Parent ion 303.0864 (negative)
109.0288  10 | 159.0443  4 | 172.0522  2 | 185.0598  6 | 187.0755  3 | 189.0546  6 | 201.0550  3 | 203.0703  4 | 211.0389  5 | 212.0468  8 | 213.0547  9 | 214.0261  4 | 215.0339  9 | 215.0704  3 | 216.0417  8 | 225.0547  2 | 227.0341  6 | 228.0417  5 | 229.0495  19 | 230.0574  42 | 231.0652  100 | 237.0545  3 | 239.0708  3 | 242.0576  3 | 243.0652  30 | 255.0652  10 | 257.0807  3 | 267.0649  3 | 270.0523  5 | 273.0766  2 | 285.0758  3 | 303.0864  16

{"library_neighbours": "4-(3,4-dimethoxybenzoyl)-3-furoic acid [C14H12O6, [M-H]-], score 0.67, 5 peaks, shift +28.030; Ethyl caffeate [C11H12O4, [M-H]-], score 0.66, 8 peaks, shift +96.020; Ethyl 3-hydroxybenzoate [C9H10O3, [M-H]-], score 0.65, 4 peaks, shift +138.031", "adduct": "[M-H]-", "neutral_mass": "304.0947", "formula": "C16H16O6", "fragments": "255.0652 C15H11O4-; 243.0652 C14H11O4-; 231.0652 C13H11O4-; 230.0574 C13H10O4-; 229.0495 C13H9O4-; 215.0339 C12H7O4-; 213.0547 C13H9O3-; 109.0288 C6H5O2-", "class": "Organooxygen compounds / Ethers", "np_class": "Shikimates and Phenylpropanoids; Isoflavonoids", "smiles": "OCC1(O)COc2cc(O)ccc2-c2cc(O)c(O)cc2C1", "name": "(R)-7-(Hydroxymethyl)-7,8-dihydro-6H-dibenzo[b,d]oxocine-3,7,10,11-tetraol", "instrument": "Orbitrap ID-X", "collision_energy": "NCE 45"}
